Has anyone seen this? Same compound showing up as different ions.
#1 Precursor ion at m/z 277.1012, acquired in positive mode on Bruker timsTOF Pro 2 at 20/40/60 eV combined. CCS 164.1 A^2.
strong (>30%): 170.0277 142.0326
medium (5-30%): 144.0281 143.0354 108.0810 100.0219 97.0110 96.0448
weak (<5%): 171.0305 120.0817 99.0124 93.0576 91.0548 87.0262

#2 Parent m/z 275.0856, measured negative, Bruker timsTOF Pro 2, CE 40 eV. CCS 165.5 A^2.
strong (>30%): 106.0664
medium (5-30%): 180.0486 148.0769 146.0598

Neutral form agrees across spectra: 276.0939 from 277.1012 as [M+H]+; 276.0929 from 275.0856 as [M-H]-.
formula	C14H16N2O2S
fragments	from the [M-H]- precursor, 180.0486 C9H10NOS-; 148.0769 C9H10NO-; 146.0598 C9H8NO-; 106.0664 C7H8N-
smiles	Cc1ccc(NC(=O)CSCc2cc(C)on2)cc1
